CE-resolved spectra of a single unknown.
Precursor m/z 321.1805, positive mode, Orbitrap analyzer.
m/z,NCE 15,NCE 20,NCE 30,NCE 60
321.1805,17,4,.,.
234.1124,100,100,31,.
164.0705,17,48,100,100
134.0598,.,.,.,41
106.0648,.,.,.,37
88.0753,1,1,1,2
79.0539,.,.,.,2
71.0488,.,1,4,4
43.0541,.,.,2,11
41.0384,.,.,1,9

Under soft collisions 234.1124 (C13H16NO3+) leads; under hard collisions 164.0705 (C9H10NO2+) leads.
ADDUCT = [M+H]+
FRAGMENTS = 234.1124 C13H16NO3+, 164.0705 C9H10NO2+, 134.0598 C8H8NO+, 106.0648 C7H8N+, 43.0541 C3H7+
FORMULA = C17H24N2O4
SMILES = O1CCN(C(CNC(=O)C(C)C)c2ccc3c(c2)OCO3)CC1
